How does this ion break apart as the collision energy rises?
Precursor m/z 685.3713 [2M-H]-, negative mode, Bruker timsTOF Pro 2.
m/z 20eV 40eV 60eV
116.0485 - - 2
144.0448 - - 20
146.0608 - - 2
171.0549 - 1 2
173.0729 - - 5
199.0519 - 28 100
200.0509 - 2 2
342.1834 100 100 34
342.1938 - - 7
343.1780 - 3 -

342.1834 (C19H24N3O3-) rules the low-energy spectrum, and 199.0519 (C11H7N2O2-) rules the high-energy one.
FRAGMENTS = 342.1834 C19H24N3O3-, 199.0519 C11H7N2O2-, 144.0448 C9H6NO-
FORMULA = C19H25N3O3
SMILES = CN(CC1CCCCC1O)C(=O)NCc1cc(=O)[nH]c2ccccc12
